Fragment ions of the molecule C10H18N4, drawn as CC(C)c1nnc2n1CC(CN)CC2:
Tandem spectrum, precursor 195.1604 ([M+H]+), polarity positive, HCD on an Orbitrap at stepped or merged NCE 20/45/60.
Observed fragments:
70.065 5 C4H8N+
125.095 3 C6H11N3+
162.102 2 C9H12N3+
164.118 2 C9H14N3+
166.134 18 C9H16N3+
178.134 5 C10H16N3+
195.160 100 C10H19N4+
